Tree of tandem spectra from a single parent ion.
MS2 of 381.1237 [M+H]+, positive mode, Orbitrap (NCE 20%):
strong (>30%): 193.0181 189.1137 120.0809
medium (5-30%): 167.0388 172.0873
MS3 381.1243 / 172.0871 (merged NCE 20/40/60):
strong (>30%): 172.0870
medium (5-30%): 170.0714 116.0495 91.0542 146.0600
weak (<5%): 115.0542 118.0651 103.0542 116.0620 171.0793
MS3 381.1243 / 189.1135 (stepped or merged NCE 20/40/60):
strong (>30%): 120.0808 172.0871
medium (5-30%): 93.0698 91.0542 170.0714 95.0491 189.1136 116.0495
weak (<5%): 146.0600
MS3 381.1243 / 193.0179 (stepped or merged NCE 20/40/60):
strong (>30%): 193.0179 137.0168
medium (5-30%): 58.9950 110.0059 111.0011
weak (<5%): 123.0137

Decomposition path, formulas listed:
C17H17N8OS+, minus C7H7N5OS gives C10H10N3+
C17H17N8OS+, minus C7H4N4OS gives C10H13N4+
C17H17N8OS+, minus C10H12N4 gives C7H5N4OS+
Candidate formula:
C17H16N8OS
Output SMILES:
O=C(NCc1ccccc1Cn1cncn1)Nc1cn[nH]c1-c1nccs1
